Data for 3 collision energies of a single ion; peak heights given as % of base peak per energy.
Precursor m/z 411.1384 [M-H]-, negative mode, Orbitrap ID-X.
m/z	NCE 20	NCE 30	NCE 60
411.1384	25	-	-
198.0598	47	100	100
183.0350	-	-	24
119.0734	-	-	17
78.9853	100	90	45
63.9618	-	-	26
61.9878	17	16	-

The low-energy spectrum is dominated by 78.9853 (CH3O2S-), the high-energy spectrum by 198.0598 (C9H12NO2S-).
- Determine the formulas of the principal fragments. 198.0598 C9H12NO2S-; 183.0350 C8H9NO2S-; 119.0734 C8H9N-; 78.9853 CH3O2S-; 63.9618 O2S-
- What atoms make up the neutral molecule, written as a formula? C22H24N2O4S
- Annotation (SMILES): Cc1ccc(N(Cc2ccc(C(=O)NCc3ccco3)cc2)S(C)(=O)=O)cc1C
